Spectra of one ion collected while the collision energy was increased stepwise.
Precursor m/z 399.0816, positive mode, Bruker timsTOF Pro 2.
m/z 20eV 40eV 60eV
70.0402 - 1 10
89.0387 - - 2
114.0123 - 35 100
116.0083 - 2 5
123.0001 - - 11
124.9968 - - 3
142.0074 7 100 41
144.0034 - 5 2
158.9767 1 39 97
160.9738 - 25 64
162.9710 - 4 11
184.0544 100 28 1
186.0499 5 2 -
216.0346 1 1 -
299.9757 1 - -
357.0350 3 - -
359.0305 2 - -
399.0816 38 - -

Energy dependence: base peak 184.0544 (C7H10N3OS+) at low CE -> 114.0123 (C3H4N3S+) at high CE.
Adduct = [M+H]+
Formula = C17H20Cl2N4OS
Smiles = CC(C)n1cnnc1SCC(=O)N(Cc1ccc(Cl)c(Cl)c1)C1CC1
Name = N-cyclopropyl-N-[(3,4-dichlorophenyl)methyl]-2-{[4-(propan-2-yl)-4H-1,2,4-triazol-3-yl]sulfanyl}acetamide
